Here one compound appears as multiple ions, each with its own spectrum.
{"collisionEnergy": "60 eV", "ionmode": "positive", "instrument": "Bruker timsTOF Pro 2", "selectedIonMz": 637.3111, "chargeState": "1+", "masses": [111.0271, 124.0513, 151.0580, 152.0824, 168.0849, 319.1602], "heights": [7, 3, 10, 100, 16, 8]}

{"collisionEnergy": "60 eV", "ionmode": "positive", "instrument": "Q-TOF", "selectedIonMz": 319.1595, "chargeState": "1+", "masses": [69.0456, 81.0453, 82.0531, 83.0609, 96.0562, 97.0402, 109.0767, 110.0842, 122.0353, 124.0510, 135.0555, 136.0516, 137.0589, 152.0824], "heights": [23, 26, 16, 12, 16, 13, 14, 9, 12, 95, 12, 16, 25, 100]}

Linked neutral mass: 318.1519 from 637.3111 as [2M+H]+, 318.1522 from 319.1595 as [M+H]+
- Molecular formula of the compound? C16H22N4OS
- Major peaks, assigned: from the [M+H]+ precursor, 152.0824 C7H10N3O+; 137.0589 C6H7N3O+; 124.0510 C5H6N3O+; 81.0453 C4H5N2+; 69.0456 C3H5N2+
- Identify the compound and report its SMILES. CCc1nn(C)cc1NC(=O)N1CCc2sccc2C1CC
